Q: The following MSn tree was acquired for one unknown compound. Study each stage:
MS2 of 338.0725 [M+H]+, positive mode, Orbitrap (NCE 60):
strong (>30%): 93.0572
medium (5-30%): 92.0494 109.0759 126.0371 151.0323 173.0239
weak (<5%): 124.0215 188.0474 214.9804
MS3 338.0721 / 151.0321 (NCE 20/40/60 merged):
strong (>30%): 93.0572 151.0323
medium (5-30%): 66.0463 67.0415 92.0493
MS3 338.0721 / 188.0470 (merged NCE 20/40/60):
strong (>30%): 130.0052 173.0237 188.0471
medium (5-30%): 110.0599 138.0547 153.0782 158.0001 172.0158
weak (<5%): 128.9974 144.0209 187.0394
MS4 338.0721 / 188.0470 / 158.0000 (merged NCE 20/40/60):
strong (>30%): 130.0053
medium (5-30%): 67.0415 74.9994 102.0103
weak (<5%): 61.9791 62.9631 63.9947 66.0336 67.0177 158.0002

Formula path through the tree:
C15H17ClN3O2S+, minus C8H10ClNO2 gives C7H7N2S+
C15H17ClN3O2S+, minus C7H6N2S gives C8H11ClNO2+, minus C2H6 gives C6H5ClNO2+
Formula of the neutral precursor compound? C15H16ClN3O2S. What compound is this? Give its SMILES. COc1cc(NC(=S)NCc2cccnc2)c(OC)cc1Cl.
